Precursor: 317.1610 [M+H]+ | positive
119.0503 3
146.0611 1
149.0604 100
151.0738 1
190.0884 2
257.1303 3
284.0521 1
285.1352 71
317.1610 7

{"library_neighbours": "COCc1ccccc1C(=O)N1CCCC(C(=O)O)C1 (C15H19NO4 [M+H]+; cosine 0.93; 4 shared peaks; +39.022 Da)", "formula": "C16H20N4O3", "smiles": "COCc1ccccc1C(=O)N1CC(OC)C(c2c[nH]nn2)C1", "instrument": "Bruker timsTOF Pro 2", "collision_energy": "20 eV", "ccs": "170.8"}
